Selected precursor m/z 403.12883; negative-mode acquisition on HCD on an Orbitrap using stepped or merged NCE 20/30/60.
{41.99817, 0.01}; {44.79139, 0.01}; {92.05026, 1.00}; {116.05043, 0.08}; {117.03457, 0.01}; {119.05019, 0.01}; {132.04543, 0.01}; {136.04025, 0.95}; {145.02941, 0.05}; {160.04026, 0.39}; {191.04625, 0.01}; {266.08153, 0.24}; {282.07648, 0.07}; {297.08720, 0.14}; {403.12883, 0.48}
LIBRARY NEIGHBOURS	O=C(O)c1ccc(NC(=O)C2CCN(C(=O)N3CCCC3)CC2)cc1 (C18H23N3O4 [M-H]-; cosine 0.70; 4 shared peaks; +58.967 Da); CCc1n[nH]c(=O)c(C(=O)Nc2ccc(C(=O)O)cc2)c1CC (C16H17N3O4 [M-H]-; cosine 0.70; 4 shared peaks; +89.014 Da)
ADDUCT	[M-H]-
NEUTRAL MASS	404.1372
CANDIDATE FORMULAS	C14H25ClF3N4O2P (+1.3 ppm), C23H20N2O5 (-2.8 ppm), C14H22FN6O5P (-3.0 ppm), C18H24Cl2F2N4 (+3.7 ppm); 87 CHNOPSFCl formulas within 5 ppm
FORMULA	C23H20N2O5
CLASS	Organic acids and derivatives > Carboxylic acids and derivatives > Amino acids, peptides, and analogues
GROUPS	carboxylic acid; amide; phenol; benzene ring
SMILES	O=C(O)c1ccc(NC(=O)C(Cc2ccc(O)cc2)NC(=O)c2ccccc2)cc1
NAME	bentiromide
